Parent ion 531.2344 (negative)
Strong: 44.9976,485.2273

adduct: [M+HCOO]-
formula: C26H34N2O7
name: N-[(3,5-DIMETHOXYPHENYL)METHYL]-4-METHYL-1-(3,4,5-TRIMETHOXYBENZOYL)PIPERIDINE-4-CARBOXAMIDE
smiles: COc1cc(CNC(=O)C2(C)CCN(C(=O)c3cc(OC)c(OC)c(OC)c3)CC2)cc(OC)c1
instrument: Orbitrap ID-X
collision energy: NCE 20%
